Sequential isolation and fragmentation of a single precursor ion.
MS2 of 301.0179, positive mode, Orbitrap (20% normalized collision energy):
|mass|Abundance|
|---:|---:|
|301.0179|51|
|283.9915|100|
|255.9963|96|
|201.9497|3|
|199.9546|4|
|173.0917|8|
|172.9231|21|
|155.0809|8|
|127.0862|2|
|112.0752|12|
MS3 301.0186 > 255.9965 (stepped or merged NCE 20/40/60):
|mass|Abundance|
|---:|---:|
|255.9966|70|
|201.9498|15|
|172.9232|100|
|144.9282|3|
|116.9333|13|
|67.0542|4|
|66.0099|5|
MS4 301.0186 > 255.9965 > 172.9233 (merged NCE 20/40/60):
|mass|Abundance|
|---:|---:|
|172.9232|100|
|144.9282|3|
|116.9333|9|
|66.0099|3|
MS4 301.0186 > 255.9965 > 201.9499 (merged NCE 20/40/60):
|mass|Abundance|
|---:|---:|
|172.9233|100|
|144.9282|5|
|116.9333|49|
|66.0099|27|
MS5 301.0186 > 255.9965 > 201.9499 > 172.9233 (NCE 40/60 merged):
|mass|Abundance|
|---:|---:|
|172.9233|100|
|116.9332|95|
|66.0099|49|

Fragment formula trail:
C11H14BrN2O3+ -(CH3NO)-> C10H11BrNO2+ -(C5H9N)-> C5H2BrO2+
C11H14BrN2O3+ -(CH3NO)-> C10H11BrNO2+ -(C4H6)-> C6H5BrNO2+ -(CH3N)-> C5H2BrO2+
{"adduct": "[M+H]+", "formula": "C11H13BrN2O3", "smiles": "C1(C(N)=O)CCN(C(=O)c2ccc(Br)o2)CC1"}
